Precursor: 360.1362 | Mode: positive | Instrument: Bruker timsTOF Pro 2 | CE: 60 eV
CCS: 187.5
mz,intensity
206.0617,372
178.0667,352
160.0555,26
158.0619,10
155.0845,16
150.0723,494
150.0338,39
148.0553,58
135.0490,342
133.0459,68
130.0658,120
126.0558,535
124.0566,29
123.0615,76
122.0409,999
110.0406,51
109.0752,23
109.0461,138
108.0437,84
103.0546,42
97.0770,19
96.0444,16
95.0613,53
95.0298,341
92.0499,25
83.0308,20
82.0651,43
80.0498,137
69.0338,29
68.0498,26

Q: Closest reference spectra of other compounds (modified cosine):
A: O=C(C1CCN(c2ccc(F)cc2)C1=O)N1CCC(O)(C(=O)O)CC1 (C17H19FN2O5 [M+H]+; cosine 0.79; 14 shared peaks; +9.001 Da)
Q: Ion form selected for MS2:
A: [M+H]+
Q: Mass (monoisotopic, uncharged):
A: 359.1281
Q: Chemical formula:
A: C18H18FN3O4
Q: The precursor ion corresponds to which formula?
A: C18H19FN3O4+
Q: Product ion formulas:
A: 206.0617 C11H9FNO2+, 150.0723 C9H9FN+, 122.0409 C7H5FN+
Q: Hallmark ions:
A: 109.0461 = fluorobenzyl
Q: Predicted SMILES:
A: O=C(C1CCN(c2ccc(F)cc2)C1=O)N1CC(c2cc(CO)on2)C1
